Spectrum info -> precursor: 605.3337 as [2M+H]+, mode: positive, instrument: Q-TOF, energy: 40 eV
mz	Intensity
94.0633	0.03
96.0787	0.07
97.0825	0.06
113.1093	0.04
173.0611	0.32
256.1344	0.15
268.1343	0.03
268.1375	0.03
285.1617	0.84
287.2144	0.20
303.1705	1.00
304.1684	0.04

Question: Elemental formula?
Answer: C17H22N2O3
Question: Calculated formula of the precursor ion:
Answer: C34H45N4O6+
Question: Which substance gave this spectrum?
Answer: 4-(aminomethyl)-1-(5,6-dimethyl-1-benzofuran-3-carbonyl)piperidin-4-ol
Question: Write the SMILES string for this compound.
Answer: Cc1cc2occ(C(=O)N3CCC(O)(CN)CC3)c2cc1C
